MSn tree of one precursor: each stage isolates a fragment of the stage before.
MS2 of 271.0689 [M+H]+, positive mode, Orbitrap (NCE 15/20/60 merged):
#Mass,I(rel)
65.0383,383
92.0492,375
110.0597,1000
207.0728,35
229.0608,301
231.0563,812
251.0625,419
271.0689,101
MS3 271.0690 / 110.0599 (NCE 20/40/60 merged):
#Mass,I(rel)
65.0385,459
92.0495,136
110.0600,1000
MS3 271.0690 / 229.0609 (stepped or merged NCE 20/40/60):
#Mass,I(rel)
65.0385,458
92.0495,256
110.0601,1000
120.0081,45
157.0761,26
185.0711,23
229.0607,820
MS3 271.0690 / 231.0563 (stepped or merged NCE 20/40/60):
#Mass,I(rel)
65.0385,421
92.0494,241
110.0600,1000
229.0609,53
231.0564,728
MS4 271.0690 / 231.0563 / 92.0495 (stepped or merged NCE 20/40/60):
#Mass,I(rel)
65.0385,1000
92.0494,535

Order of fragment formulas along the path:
C12H10F3N2O2+, minus F2H2 gives C12H8FN2O2+, minus C6H2FNO2 gives C6H6N+
FORMULA: C12H9F3N2O2
SMILES: c1c(C(=O)O)c(C(F)(F)F)cn1Cc1ccccn1
NAME: 1-(pyridin-2-ylmethyl)-4-(trifluoromethyl)-1H-pyrrole-3-carboxylic acid
